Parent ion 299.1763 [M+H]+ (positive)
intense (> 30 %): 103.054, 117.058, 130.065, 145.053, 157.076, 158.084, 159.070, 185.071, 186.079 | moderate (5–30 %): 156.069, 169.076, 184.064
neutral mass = 298.1681
candidate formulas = C18H22N2O2 (+3.0 ppm), C8H23FN8OS (-3.1 ppm), C11H27FN4S2 (+9.7 ppm); 24 CHNOPSFCl formulas within 10 ppm
formula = C18H22N2O2
fragments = 186.079 C11H10N2O+, 185.071 C11H9N2O+, 158.084 C10H10N2+, 157.076 C10H9N2+, 156.069 C10H8N2+, 145.053 C9H7NO+, 130.065 C9H8N+, 117.058 C8H7N+
groups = methoxy, benzene ring, pyridine, morpholine
smiles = COc1cccc2c(N3CCOC(C4CCC4)C3)nccc12
name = 1-(2-cyclobutylmorpholin-4-yl)-5-methoxyisoquinoline
instrument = Bruker timsTOF Pro 2
collision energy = 60 eV
ccs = 173.3
